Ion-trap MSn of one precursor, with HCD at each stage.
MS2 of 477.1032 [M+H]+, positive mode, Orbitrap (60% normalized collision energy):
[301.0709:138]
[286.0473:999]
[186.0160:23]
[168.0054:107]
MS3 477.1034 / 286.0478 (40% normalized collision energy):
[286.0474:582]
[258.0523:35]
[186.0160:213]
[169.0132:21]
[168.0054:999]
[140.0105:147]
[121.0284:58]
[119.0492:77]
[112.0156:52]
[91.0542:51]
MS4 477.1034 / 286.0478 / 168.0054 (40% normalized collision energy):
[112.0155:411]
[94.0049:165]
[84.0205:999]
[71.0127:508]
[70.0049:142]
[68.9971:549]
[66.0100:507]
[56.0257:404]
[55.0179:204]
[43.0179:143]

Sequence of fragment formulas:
C22H21O12+, minus C7H11O6 gives C15H10O6+
Write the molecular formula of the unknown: C22H20O12
Give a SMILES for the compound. COc1c(OC2OC(C(=O)O)C(O)C(O)C2O)cc2oc(-c3ccccc3O)cc(=O)c2c1O
